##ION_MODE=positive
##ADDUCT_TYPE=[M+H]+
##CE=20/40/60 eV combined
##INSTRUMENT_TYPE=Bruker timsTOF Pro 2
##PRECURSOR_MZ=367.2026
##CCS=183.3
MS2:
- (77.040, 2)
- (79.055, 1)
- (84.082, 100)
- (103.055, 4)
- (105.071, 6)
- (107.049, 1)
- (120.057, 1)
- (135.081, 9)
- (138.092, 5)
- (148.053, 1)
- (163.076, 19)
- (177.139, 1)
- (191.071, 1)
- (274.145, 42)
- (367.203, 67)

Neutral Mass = 366.1943
Precursor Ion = C22H27N2O3+
Fragments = 274.145 C16H20NO3+; 163.076 C10H11O2+; 84.082 C5H10N+
Formula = C22H26N2O3
Smiles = COc1ccc2c(c1)CC(C(=O)N1CCCC(Nc3ccccc3)C1)CO2
